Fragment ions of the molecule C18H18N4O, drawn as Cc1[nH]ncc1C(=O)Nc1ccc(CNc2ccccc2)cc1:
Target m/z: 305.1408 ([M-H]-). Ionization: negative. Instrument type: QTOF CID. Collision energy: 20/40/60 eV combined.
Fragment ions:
strong (>30%): 81.0460 92.0506 305.1414
medium (5-30%): 213.0898
weak (<5%): 108.0330
Ion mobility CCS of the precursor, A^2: 189.4
